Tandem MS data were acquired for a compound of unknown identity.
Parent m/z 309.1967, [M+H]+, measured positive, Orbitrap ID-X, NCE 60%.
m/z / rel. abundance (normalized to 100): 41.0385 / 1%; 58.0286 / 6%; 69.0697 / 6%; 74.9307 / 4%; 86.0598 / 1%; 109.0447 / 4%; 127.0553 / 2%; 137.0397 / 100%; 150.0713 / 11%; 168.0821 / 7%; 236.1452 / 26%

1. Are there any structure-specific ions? 109.0447 = fluorobenzyl
2. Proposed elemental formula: C17H25FN2O2
3. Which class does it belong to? Benzene and substituted derivatives / Toluenes
4. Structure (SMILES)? Cc1cc(C(=O)N(C)C(CN2CC(O)C2)C(C)C)ccc1F
5. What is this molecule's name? CCR2 antagonist 3
